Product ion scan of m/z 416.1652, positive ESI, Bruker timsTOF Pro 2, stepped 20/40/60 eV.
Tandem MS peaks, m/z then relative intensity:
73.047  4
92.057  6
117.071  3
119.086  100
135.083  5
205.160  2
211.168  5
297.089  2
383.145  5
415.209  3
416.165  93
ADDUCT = [M+K]+
FORMULA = C21H31NO3S
FRAGMENTS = 119.086 C9H11+
GROUPS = amide; sulfone; benzene ring
NAME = N-(1-cyclohexyl-3-phenylpropan-2-yl)-2-(1,1-dioxo-1lambda6-thiolan-3-yl)acetamide
SMILES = O=C(CC1CCS(=O)(=O)C1)NC(Cc1ccccc1)CC1CCCCC1
